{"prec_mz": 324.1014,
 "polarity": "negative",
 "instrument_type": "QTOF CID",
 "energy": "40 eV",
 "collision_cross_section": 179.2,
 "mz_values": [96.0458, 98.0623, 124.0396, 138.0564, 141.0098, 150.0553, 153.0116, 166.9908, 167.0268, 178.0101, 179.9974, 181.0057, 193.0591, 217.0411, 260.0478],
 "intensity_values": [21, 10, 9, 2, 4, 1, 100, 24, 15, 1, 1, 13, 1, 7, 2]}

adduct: [M-H]-
neutral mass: 325.1081
formula: C16H20ClNO4
fragments: 181.0057 C9H6ClO2-, 167.0268 C9H8ClO-, 166.9908 C8H4ClO2-, 153.0116 C8H6ClO-, 141.0098 C7H6ClO-, 124.0396 C6H6NO2-, 98.0623 C5H8NO-, 96.0458 C5H6NO-
smiles: CCOC1CC(O)(CNC(=O)C2COc3ccc(Cl)cc32)C1
